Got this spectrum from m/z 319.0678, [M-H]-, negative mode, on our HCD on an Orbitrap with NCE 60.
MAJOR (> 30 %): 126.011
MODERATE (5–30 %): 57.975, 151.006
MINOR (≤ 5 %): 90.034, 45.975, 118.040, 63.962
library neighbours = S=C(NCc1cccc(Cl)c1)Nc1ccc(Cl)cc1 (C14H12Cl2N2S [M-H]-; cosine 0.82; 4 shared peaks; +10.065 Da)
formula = C16H17ClN2OS
fragments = 57.975 CNS-
smiles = COc1ccc(CCNC(=S)Nc2cccc(Cl)c2)cc1
name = 1-(3-chlorophenyl)-3-[2-(4-methoxyphenyl)ethyl]thiourea
